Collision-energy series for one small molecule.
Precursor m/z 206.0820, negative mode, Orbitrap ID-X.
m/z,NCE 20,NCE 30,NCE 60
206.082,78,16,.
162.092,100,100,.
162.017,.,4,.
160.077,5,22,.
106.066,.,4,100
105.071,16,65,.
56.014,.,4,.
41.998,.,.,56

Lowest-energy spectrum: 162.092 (C10H12NO-) on top. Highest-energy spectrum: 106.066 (C7H8N-) on top.
Question: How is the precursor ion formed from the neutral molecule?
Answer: [M-H]-
Question: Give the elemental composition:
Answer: C11H13NO3
Question: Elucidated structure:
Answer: Cc1cc(C)cc(C(=O)NCC(=O)O)c1
Question: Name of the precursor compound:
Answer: 3,5-dimethylbenzoic acid glycine
